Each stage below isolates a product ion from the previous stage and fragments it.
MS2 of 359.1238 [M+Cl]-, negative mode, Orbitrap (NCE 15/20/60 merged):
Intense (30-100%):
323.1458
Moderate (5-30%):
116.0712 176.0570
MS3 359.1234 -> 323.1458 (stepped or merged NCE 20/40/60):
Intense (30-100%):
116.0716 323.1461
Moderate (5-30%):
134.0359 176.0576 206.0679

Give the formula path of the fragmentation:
C13H20ClN6O4- -(ClH)-> C13H19N6O4-
FORMULA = C13H20N6O4
CLASS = Organic acids and derivatives > Carboxylic acids and derivatives > Amino acids, peptides, and analogues
SMILES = CC(C)C(N)C(=O)OCCOCn1cnc2c(=O)nc(N)[nH]c21
NAME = Valacyclovir
